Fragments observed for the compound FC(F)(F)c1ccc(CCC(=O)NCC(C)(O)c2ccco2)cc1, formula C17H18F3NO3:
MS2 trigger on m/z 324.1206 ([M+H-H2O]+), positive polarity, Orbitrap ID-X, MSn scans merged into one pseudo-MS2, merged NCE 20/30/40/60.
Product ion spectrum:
m/e,abundance
324.1205,17
153.0509,12
133.0447,21
124.0755,100
96.0807,31
83.0490,31
81.0572,13
80.0494,27
79.0541,29
77.0385,17
53.0386,11
42.0338,23
